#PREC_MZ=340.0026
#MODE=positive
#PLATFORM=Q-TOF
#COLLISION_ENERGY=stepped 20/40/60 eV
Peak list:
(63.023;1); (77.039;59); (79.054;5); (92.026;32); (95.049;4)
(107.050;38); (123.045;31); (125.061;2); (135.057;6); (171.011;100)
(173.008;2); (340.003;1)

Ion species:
[M+H]+
Neutral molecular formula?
C10H8F3N3O3S2
Present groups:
methoxy, aniline nitrogen, sulfonamide, benzene ring, trifluoromethyl
What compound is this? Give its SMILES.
c1cc(S(=O)(=O)Nc2nnc(C(F)(F)F)s2)ccc1OC
